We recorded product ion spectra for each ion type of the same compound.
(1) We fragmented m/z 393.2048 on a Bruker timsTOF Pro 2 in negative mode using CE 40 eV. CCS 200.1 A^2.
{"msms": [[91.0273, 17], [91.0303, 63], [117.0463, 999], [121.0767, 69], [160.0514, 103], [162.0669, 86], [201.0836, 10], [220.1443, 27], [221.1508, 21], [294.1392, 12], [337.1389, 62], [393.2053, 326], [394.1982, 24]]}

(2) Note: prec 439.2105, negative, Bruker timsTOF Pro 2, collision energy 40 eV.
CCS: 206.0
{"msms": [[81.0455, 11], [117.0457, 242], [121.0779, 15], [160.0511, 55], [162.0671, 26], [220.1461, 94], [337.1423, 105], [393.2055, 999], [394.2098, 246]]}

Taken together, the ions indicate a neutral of 394.2121 from 393.2048 as [M-H]-, 394.2123 from 439.2105 as [M+HCOO]-.
FORMULA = C21H26N6O2
FRAGMENTS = from the [M+HCOO]- precursor, 393.2055 C21H25N6O2-, 337.1423 C17H17N6O2-, 220.1461 C12H18N3O-, 160.0511 C8H6N3O-, 117.0457 C7H5N2-
SMILES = Cn1cc(C2C(CNC(=O)c3ccn4cncc4c3)CC(=O)N2C(C)(C)C)cn1
